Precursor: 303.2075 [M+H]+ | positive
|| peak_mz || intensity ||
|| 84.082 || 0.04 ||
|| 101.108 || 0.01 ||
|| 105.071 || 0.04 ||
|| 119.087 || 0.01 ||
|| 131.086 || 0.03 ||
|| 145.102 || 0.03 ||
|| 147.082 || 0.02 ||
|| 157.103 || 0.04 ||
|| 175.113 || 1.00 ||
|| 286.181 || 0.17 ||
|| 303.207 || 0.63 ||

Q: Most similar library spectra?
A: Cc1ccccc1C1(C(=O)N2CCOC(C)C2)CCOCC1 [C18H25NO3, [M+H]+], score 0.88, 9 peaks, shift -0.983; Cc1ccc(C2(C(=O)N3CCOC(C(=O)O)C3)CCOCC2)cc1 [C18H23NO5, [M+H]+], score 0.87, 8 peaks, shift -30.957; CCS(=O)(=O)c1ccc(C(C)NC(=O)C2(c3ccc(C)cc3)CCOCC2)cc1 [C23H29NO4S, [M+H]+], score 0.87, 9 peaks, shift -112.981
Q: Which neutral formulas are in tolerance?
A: C15H27FN2O3 (-1.1 ppm), C18H26N2O2 (+2.6 ppm), C8H24F2N8O2 (+4.0 ppm); 11 CHNOPSFCl formulas within 10 ppm
Q: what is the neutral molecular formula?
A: C18H26N2O2
Q: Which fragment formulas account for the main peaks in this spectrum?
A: 286.181 C18H24NO2+; 175.113 C12H15O+; 157.103 C12H13+; 145.102 C11H13+; 131.086 C10H11+; 105.071 C8H9+; 84.082 C5H10N+
Q: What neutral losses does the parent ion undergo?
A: H3N (ammonia) to 286.181
Q: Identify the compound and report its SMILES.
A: Cc1ccc(C2(C(=O)N3CCCC(N)C3)CCOCC2)cc1
Q: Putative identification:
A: 1-[4-(4-methylphenyl)oxane-4-carbonyl]piperidin-3-amine
Q: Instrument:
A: Bruker timsTOF Pro 2
Q: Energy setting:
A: 20 eV
Q: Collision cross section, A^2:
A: 174.1
